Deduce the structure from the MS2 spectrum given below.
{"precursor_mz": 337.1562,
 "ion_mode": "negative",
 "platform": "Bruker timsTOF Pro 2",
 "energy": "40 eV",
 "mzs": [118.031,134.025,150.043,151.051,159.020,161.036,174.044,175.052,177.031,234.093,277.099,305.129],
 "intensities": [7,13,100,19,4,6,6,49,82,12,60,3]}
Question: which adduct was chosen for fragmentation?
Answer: [M-H]-
Question: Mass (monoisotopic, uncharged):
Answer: 338.1630
Question: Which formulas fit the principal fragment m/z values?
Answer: 277.099 C17H13N2O2-, 177.031 C8H5N2O3-, 150.043 C7H6N2O2-
Question: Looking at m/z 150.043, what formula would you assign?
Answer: C7H6N2O2-
Question: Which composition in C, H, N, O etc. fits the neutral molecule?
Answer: C20H22N2O3
Question: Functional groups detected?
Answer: amide, methoxy, benzene ring
Question: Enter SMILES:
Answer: COc1ccc(C(N)=O)cc1NC(=O)CC1CCCc2ccccc21
